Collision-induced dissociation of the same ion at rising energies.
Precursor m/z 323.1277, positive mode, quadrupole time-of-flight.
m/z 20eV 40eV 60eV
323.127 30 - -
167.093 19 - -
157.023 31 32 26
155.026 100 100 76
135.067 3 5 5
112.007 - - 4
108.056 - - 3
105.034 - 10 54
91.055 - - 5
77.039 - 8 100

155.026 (C8H8ClO+) dominates at low energy and 77.039 (C6H5+) at high energy.
Adduct: [M+H]+
Identify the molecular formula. C15H19ClN4O2
Name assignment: 5-[(2S,4R)-1-[(3-chloro-4-methoxyphenyl)methyl]-4-methoxypyrrolidin-2-yl]-1H-1,2,4-triazole
Enter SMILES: n1cn[nH]c1C1CC(OC)CN1Cc1ccc(OC)c(Cl)c1
